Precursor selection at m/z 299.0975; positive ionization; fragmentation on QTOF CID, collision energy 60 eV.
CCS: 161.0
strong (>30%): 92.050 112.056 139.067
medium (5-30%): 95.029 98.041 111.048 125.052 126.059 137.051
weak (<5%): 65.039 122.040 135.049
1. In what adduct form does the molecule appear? [M+H]+
2. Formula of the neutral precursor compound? C12H15FN4O2S
3. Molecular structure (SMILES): CCCNc1cccc(F)c1NS(=O)(=O)c1c[nH]cn1
